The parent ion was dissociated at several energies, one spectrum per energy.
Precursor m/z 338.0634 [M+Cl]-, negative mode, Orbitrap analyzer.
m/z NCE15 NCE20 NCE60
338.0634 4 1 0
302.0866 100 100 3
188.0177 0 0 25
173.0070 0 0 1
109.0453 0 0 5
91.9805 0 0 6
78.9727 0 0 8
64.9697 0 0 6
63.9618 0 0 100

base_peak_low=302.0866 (C13H17FNO4S-); base_peak_high=63.9618 (O2S-)
Q: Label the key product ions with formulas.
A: 302.0866 C13H17FNO4S-, 188.0177 C10H6NOS-, 63.9618 O2S-
Q: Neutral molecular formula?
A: C13H18FNO4S
Q: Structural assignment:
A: O=S(=O)(Cc1cccc(F)c1)NCC1(O)CCOCC1
